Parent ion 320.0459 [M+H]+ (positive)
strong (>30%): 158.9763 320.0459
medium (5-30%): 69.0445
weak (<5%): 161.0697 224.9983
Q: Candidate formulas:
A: C8H16F2N3O2PS2 (-1.1 ppm), C14H11Cl2N5 (-1.7 ppm), C12H15ClFN3S2 (+2.0 ppm); 41 CHNOPSFCl formulas within 5 ppm
Q: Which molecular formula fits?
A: C14H11Cl2N5
Q: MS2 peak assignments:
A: 158.9763 C7H5Cl2+, 69.0445 C3H5N2+
Q: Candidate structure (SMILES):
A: Clc1ccc(CNc2cc(-n3ccnc3)ncn2)c(Cl)c1
Q: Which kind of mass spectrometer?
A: Orbitrap ID-X
Q: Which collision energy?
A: stepped or merged NCE 20/45/60
